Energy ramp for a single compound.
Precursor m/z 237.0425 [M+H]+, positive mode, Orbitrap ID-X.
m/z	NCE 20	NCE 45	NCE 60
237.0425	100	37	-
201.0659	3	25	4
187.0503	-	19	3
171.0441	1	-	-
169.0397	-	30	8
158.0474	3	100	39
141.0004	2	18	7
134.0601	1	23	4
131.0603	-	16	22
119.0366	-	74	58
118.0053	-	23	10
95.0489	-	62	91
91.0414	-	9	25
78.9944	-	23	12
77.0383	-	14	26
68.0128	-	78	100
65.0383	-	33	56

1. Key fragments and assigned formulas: 201.0659 C11H9N2O2+; 187.0503 C10H7N2O2+; 169.0397 C10H5N2O+; 158.0474 C9H6N2O+; 77.0383 C6H5+
2. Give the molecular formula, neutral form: C11H9ClN2O2
3. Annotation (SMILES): COc1cc(Cl)nn(-c2ccccc2)c1=O
